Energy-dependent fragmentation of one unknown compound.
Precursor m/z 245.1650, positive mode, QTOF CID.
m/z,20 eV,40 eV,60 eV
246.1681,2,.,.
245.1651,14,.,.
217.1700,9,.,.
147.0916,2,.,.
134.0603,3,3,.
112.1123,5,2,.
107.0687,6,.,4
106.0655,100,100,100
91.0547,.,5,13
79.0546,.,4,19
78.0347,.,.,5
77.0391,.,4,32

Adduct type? [M+H]+. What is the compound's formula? C15H20N2O. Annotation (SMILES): O=C1CN(CCCC2CC2)Cc2ccccc2N1.
